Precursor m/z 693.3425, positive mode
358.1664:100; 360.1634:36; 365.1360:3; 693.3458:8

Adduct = [2M+Na]+
Neutral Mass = 335.1764
Formula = C18H26ClN3O
Instrument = Bruker timsTOF Pro 2
Collision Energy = 20 eV
Ccs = 261.4
